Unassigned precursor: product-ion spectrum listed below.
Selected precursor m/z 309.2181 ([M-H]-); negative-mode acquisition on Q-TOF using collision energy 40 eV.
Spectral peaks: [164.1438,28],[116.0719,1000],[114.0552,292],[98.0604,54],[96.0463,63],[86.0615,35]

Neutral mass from [M-H]-: 309.2181 + 1.0073 = 310.2254 Da.
Formula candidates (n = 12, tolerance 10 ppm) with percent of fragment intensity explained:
C17H30N2O3 -0.9 ppm, 100%
C11H31N6O2P +2.5 ppm, 94%
C10H27FN8O2 +4.1 ppm, 100%
Coverage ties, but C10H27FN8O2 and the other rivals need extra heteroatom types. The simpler C17H30N2O3 is right (-0.9 ppm; RDBE 4).
Proposed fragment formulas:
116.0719 C5H10NO2-, loss of C12H19NO
114.0552 C5H8NO2-, loss of C12H21NO
98.0604 C5H8NO-, loss of C12H21NO2
96.0463 C5H6NO-, loss of C12H23NO2
86.0615 C4H8NO-, loss of C13H21NO2
Explained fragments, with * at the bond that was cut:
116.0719 *N1CC(O)CC1CO
114.0552 *N1CC(O)CC1CO
86.0615 *C1CC(O)CN1*
Our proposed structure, O=C(NC1CCC2(CCCCC2)CC1)N1CC(O)CC1CO, matches the formula C17H30N2O3.
